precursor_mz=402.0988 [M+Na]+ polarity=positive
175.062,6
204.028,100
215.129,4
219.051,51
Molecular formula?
C18H21NO6S
Note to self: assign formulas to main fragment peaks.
219.051 C9H10NNaO4+, 204.028 C8H7NNaO4+
rdbe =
9
Predicted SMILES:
COc1cc(C(=O)O)cc(NS(=O)(=O)c2ccc(C(C)C)cc2)c1OC
Which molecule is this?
3,4-dimethoxy-5-[4-(propan-2-yl)benzenesulfonamido]benzoic acid
Which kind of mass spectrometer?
Bruker timsTOF Pro 2
Collision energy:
40 eV
Collision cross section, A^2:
196.2
